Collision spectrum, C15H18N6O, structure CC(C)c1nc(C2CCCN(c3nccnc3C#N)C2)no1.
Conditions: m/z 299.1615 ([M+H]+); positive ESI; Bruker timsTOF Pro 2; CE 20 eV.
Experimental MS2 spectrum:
299.162=100; 229.120=59; 212.093=26; 187.098=13; 88.076=5; 213.090=4; 109.077=4; 214.109=3
CCS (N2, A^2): 169.1
